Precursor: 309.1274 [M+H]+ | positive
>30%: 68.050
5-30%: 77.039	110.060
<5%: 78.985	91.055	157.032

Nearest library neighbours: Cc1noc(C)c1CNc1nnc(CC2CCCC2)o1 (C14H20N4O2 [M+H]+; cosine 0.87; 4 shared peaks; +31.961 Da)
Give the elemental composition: C15H20N2O3S
Ion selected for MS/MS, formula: C15H21N2O3S+
Diagnostic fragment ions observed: 77.039 = phenyl
Which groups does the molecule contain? sulfone; tertiary amine; benzene ring
Structure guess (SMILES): c1(C)noc(C)c1CN(C)CCS(=O)(=O)c1ccccc1
Identify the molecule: [2-(benzenesulfonyl)ethyl][(3,5-dimethyl-1,2-oxazol-4-yl)methyl]methylamine
Instrument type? Bruker timsTOF Pro 2
Energy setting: 60 eV
Collision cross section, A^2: 168.0
